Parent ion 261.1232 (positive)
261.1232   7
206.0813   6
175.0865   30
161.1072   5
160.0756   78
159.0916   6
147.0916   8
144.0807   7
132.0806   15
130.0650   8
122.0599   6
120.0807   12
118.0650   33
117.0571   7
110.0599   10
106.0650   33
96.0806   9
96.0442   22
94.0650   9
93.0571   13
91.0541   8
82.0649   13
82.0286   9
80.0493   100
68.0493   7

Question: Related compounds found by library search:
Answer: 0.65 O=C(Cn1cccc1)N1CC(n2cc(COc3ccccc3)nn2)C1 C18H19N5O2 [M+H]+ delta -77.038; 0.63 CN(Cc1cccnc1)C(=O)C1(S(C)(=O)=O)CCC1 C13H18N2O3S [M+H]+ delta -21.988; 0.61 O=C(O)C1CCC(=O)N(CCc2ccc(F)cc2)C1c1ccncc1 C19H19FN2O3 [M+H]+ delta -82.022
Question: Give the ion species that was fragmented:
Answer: [M+H]+
Question: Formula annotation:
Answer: C14H16N2O3
Question: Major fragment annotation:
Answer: 160.0756 C10H10NO+, 106.0650 C7H8N+, 80.0493 C5H6N+
Question: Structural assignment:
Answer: O=C(O)C1CCC(=O)N(C2CC2)C1c1ccncc1
Question: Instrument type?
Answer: Orbitrap ID-X
Question: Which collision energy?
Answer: NCE 45%
